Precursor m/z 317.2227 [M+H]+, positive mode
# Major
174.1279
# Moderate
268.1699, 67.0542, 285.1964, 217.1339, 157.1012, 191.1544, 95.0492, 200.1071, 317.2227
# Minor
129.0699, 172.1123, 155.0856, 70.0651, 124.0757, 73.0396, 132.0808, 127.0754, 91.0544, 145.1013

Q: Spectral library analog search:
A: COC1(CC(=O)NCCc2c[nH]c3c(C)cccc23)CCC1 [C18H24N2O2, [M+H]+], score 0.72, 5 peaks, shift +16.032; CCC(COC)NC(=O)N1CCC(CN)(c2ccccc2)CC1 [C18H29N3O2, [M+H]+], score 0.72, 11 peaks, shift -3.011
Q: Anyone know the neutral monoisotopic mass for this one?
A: 316.2151
Q: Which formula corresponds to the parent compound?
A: C19H28N2O2
Q: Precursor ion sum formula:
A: C19H29N2O2+
Q: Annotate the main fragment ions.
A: 268.1699 C18H22NO+; 174.1279 C12H16N+; 67.0542 C5H7+
Q: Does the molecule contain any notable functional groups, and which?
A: amide, methoxy, primary amine, benzene ring, piperidine
Q: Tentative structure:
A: O=C(C1CCCC1OC)N1CCC(CN)(c2ccccc2)CC1
Q: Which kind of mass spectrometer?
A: Orbitrap ID-X
Q: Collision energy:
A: 30% (normalized)
